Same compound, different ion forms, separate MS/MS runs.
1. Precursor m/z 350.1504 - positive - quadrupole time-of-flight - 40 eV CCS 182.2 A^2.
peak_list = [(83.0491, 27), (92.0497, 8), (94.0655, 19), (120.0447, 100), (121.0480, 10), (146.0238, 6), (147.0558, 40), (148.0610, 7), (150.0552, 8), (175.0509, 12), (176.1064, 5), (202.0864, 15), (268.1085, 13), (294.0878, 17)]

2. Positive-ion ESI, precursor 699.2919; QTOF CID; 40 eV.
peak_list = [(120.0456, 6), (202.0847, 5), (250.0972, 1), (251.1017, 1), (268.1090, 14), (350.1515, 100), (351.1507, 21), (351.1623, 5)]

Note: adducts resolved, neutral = 349.1431 from 350.1504 as [M+H]+; 349.1423 from 699.2919 as [2M+H]+.
Identify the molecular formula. C20H19N3O3
Note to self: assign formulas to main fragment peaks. from the [2M+H]+ precursor, 350.1515 C20H20N3O3+; 268.1090 C15H14N3O2+; 202.0847 C12H12NO2+; 120.0456 C7H6NO+
Structure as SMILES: Cc1nc2cc(NC(=O)c3ccc(NC(=O)C4CC4C)cc3)ccc2o1
